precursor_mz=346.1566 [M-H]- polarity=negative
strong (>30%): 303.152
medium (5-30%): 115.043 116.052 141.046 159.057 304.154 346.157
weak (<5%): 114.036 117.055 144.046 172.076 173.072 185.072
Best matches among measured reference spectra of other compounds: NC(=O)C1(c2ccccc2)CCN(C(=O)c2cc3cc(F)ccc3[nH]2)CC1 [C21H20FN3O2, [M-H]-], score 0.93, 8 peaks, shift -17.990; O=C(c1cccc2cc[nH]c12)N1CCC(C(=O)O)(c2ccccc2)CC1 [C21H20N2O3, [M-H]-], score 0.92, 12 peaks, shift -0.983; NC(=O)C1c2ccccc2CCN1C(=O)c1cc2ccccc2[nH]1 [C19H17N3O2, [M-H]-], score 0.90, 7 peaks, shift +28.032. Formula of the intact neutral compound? C21H21N3O2. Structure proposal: NC(=O)C1(c2ccccc2)CCN(C(=O)c2cccc3cc[nH]c23)CC1. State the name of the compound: 1-(1H-indole-7-carbonyl)-4-phenylpiperidine-4-carboxamide. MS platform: Bruker timsTOF Pro 2. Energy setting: 20/40/60 eV combined. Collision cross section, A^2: 182.3.
